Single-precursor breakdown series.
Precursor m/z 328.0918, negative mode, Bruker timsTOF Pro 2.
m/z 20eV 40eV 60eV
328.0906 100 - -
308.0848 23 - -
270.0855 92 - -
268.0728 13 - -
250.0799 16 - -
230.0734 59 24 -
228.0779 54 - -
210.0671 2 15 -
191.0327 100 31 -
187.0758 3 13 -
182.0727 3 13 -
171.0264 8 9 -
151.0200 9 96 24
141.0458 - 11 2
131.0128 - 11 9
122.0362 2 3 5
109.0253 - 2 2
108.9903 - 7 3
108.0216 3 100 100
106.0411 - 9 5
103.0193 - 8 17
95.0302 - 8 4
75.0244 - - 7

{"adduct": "[M-H]-", "fragments": "308.0848 C14H12F2N3O3-, 270.0855 C12H11F3N3O-, 268.0728 C14H10N3O3-, 250.0799 C12H10F2N3O-, 228.0779 C12H10N3O2-, 210.0671 C12H8N3O-, 191.0327 C8H6F3O2-, 182.0727 C11H8N3-", "formula": "C14H14F3N3O3", "smiles": "Cc1cc(NC(=O)COc2ccccc2OCC(F)(F)F)[nH]n1"}
